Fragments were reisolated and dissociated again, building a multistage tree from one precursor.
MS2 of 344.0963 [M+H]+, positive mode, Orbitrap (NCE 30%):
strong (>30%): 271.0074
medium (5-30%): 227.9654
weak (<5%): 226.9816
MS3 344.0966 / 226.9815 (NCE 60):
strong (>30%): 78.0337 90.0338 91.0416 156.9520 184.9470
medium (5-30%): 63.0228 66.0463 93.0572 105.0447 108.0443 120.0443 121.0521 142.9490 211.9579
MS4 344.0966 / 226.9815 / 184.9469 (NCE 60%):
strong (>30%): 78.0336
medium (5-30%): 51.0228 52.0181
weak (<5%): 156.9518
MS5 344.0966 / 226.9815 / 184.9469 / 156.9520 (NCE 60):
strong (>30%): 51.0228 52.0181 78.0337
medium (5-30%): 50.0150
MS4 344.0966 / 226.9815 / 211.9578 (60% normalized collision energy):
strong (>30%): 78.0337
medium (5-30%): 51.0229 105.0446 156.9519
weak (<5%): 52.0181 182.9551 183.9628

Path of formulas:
C14H23BrN3O2+, minus C6H15NO gives C8H8BrN2O+, minus C2H4N gives C6H4BrNO+, minus CO gives C5H4BrN+
C14H23BrN3O2+, minus C6H15NO gives C8H8BrN2O+, minus CH3 gives C7H5BrN2O+
1. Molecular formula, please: C14H22BrN3O2
2. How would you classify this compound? Phenol ethers / Aminophenyl ethers
3. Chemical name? bromopride
4. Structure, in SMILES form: CCN(CC)CCNC(=O)c1cc(Br)c(N)cc1OC
